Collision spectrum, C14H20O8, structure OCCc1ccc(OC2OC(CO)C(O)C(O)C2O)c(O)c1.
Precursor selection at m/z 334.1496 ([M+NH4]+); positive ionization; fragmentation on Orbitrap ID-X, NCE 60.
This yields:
intense (30-100%) | 137.0596, 119.0489, 91.0540, 85.0281
moderate (5-30%) | 97.0282, 69.0333, 61.0282, 43.0178
